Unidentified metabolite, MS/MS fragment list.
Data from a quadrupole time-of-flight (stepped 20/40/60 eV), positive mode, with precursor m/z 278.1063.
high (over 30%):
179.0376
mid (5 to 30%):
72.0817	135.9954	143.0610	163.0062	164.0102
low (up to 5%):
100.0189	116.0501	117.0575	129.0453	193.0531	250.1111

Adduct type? [M+H]+
From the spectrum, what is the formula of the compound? C14H16ClN3O
Can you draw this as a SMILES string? CCN1CCCN(c2ccc(C#N)c(Cl)c2)CC1=O
